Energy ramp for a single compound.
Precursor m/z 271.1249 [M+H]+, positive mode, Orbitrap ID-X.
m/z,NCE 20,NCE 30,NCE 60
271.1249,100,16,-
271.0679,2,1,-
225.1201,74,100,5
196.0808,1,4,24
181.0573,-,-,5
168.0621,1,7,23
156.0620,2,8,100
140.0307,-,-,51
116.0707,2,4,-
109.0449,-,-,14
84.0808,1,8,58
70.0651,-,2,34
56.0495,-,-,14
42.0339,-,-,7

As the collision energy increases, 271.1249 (C13H17F2N2O2+) gives way to 156.0620 (C8H8F2N+) as the dominant ion.
{"formula": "C13H16F2N2O2", "smiles": "CC(C(=O)O)N1CCN(c2cc(F)ccc2F)CC1"}
